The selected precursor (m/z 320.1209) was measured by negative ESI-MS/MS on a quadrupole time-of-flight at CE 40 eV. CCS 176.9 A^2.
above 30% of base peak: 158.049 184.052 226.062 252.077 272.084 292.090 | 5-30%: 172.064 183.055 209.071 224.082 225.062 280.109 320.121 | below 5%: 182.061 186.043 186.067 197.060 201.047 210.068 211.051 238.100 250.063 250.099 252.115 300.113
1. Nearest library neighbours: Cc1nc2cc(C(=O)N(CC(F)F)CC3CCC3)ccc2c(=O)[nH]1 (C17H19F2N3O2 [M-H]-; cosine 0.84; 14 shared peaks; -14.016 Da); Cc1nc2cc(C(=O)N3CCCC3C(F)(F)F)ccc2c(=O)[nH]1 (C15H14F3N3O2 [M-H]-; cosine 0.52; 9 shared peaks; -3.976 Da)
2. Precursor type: [M-H]-
3. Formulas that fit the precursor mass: C8H21F2N5O4S (-0.2 ppm), C16H17F2N3O2 (-2.2 ppm), C9H14F3N9O (+2.6 ppm); 41 CHNOPSFCl formulas within 10 ppm
4. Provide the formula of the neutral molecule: C16H17F2N3O2
5. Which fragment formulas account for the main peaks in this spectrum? 292.090 C14H12F2N3O2-; 252.077 C14H10N3O2-; 158.049 C9H6N2O-
6. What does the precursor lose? C2H4 (ethylene) to 292.090
7. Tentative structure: Cc1nc2cc(C(=O)N(CC(F)F)C3CCC3)ccc2c(=O)[nH]1
